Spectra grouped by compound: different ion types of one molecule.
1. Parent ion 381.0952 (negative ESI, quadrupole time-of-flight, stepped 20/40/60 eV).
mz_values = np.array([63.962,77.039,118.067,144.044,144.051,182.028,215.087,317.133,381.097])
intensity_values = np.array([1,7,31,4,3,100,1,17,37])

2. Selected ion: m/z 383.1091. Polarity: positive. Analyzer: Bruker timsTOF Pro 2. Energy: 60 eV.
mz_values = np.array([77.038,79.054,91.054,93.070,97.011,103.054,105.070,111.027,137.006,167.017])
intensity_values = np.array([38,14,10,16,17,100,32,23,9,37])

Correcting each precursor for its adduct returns 382.1025 from 381.0952 as [M-H]-; 382.1018 from 383.1091 as [M+H]+.
Formula: C17H22N2O4S2
Fragments: from the [M-H]- precursor, 317.133 C17H21N2O2S-, 182.028 C8H8NO2S-, 144.044 C9H6NO-, 118.067 C8H8N-, 77.039 C6H5-
Smiles: O=C(NC1CCOC2(CCSC2)C1)NC1CS(=O)(=O)c2ccccc21
